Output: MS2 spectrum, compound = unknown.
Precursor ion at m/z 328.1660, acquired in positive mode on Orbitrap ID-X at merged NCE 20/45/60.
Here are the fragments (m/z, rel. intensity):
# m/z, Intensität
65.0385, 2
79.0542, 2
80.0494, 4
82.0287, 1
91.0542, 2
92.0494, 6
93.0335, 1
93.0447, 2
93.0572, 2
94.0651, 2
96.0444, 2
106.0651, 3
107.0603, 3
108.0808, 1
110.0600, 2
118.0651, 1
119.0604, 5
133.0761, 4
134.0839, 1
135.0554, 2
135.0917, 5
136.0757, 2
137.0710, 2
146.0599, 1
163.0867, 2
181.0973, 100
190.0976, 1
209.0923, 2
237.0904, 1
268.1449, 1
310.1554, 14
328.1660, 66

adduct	[M+H]+
neutral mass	327.1583
precursor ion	C18H22N3O3+
fragments	310.1554 C18H20N3O2+, 135.0917 C8H11N2+, 133.0761 C8H9N2+, 119.0604 C7H7N2+, 106.0651 C7H8N+, 92.0494 C6H6N+, 80.0494 C5H6N+
neutral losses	H2O (water) to 310.1554
formula	C18H21N3O3
rdbe	10
groups	amide, methoxy, aniline nitrogen, benzene ring, pyridine, morpholine
smiles	COc1ccc(C)cc1NC(=O)c1cc(N2CCOCC2)ccn1
